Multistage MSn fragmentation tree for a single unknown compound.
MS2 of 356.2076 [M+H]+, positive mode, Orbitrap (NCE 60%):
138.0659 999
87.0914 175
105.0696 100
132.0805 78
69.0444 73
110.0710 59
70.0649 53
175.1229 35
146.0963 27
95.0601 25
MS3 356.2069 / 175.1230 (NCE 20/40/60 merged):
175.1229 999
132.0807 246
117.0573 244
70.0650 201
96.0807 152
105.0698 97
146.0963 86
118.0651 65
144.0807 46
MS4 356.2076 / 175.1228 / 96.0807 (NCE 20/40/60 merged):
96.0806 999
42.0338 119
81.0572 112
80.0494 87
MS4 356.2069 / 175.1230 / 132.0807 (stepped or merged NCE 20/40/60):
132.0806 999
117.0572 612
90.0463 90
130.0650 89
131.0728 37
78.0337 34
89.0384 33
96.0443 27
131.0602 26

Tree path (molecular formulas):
C19H26N5O2+, minus C8H11N3O2 gives C11H15N2+, minus C5H5N gives C6H10N+
C19H26N5O2+, minus C8H11N3O2 gives C11H15N2+, minus C2H5N gives C9H10N+
formula: C19H25N5O2
smiles: Cc1ccc(CC(=O)N2CCN(C(=O)Nc3cc(C)nn3C)CC2)cc1
